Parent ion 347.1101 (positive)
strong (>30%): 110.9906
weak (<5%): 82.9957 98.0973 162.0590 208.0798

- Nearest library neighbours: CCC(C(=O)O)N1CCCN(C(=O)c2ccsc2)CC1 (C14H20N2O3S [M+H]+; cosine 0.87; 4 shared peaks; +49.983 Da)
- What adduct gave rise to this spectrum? [M+H]+
- So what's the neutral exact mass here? 346.1021
- Proposed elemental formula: C14H22N2O4S2
- What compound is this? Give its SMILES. CC(O)CNS(=O)(=O)CC1CCCN(C(=O)c2cccs2)C1
- Instrument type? Bruker timsTOF Pro 2
- Which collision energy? 40 eV
- CCS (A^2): 177.2
